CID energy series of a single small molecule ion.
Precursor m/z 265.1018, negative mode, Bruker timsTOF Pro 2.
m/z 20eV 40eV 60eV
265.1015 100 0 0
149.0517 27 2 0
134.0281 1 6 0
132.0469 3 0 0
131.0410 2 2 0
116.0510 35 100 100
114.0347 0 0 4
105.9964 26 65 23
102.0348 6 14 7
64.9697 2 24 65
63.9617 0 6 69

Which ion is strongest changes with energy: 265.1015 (C13H17N2O2S-) at the low end, 116.0510 (C8H6N-) at the high end.
adduct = [M-H]-
fragments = 149.0517 C5H11NO2S-, 116.0510 C8H6N-, 105.9964 C2H4NO2S-, 102.0348 C7H4N-, 64.9697 HO2S-, 63.9617 O2S-
formula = C13H18N2O2S
name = 1-(4-cyanophenyl)-N-(3-methylbutan-2-yl)methanesulfonamide
smiles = CC(C)C(C)NS(=O)(=O)Cc1ccc(C#N)cc1
